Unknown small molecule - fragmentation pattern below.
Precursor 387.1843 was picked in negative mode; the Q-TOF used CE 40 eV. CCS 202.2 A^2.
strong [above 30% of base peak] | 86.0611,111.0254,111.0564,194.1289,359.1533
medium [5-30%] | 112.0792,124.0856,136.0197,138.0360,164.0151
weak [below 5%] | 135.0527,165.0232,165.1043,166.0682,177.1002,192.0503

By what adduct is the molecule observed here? [M-H]-. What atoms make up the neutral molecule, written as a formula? C20H25FN4O3. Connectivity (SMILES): CC(C)c1nc(C2CCN(C(=O)NC3CCOc4ccc(F)cc43)CC2)no1.
